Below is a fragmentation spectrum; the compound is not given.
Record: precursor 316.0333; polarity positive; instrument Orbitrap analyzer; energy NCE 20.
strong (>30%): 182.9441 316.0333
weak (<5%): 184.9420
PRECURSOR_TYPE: [M+H]+. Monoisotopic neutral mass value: 315.0259. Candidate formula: C16H14BrNO. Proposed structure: O=C(c1ccc(Br)cc1)N1CCc2ccccc2C1. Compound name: 2-(4-bromobenzoyl)-1,2,3,4-tetrahydroisoquinoline.
